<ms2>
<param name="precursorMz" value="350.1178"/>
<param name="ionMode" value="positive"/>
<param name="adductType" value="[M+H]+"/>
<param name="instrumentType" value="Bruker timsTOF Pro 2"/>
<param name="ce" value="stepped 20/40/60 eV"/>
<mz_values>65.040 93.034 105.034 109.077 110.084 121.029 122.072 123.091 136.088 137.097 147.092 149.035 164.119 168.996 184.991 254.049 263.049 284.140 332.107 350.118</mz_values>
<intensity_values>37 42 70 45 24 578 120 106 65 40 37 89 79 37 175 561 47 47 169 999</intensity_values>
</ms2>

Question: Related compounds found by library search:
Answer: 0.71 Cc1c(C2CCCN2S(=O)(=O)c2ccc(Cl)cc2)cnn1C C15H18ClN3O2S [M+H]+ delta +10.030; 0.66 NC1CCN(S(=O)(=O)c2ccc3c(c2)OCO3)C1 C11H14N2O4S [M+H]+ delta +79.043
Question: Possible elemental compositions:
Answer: C10H25Cl2N5O2S (-0.2 ppm), C11H22F2NO7P (+0.9 ppm), C16H16F5NO2 (+1.2 ppm), C16H19N3O4S (+2.6 ppm), C14H21F2N3OS2 (+3.2 ppm); 88 CHNOPSFCl formulas within 10 ppm
Question: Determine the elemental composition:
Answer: C16H19N3O4S
Question: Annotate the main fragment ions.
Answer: 254.049 C11H12NO4S+, 184.991 C7H5O4S+, 121.029 C7H5O2+
Question: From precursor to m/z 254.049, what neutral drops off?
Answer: C5H8N2
Question: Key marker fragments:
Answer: 105.034 = benzoyl
Question: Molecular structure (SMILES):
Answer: Cc1c(C2CCCN2S(=O)(=O)c2cccc(C(=O)O)c2)cnn1C
